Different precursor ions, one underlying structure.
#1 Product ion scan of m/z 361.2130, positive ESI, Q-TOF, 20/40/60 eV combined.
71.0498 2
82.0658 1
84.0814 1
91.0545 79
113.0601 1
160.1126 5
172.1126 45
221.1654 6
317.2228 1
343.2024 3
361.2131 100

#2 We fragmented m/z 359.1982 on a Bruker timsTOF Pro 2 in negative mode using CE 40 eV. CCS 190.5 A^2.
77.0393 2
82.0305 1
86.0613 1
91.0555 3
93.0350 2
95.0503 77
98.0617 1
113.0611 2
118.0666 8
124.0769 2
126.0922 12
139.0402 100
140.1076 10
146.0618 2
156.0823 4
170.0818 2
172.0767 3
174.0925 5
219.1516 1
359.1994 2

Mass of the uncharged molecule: 360.2057 from 361.2130 as [M+H]+; 360.2055 from 359.1982 as [M-H]-.
1. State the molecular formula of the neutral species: C20H28N2O4
2. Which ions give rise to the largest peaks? from the [M+H]+ precursor, 221.1654 C13H21N2O+, 172.1126 C12H14N+, 160.1126 C11H14N+, 91.0545 C7H7+
3. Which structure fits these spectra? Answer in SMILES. CN(CC1(O)CCN(Cc2ccccc2)C1)C(=O)CC1(CC(=O)O)CC1
